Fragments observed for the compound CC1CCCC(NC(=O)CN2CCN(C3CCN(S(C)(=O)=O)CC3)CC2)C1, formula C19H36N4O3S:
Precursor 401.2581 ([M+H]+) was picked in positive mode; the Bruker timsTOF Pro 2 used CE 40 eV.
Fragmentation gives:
82.065 25
84.081 30
98.084 166
99.092 84
152.131 26
153.139 276
160.043 39
162.059 56
165.139 27
260.143 999
262.140 55
401.258 176
